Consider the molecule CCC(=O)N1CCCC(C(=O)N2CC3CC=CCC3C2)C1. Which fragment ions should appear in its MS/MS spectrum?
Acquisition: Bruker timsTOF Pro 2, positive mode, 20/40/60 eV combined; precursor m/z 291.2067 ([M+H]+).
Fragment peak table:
+++ (>30%):
84.081 [C5H10N+],112.076 [C6H10NO+],291.207 [C17H27N2O2+]
++ (5-30%):
124.113 [C8H14N+],140.108 [C8H14NO+],168.103 [C9H14NO2+],206.155 [C13H20NO+],235.181 [C14H23N2O+],273.196 [C17H25N2O+]
+ (<5%):
95.086 [C7H11+],136.113 [C9H14N+]
